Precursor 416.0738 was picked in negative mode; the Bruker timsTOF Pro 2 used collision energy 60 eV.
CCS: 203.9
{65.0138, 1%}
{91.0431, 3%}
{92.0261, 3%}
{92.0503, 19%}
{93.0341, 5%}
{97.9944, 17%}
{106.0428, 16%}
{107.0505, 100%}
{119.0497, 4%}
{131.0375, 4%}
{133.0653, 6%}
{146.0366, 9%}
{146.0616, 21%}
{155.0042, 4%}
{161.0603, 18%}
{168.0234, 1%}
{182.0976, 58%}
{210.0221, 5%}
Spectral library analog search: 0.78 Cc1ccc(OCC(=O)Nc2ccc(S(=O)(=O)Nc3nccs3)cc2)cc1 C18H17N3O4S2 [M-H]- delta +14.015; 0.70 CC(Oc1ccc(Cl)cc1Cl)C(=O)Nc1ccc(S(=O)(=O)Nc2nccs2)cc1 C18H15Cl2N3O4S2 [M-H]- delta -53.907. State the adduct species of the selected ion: [M-H]-. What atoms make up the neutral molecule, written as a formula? C19H19N3O4S2. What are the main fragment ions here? 146.0616 C9H8NO-; 107.0505 C7H7O-; 92.0503 C6H6N-. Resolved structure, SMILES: Cc1cccc(OC(C)C(=O)Nc2ccc(S(=O)(=O)Nc3nccs3)cc2)c1.
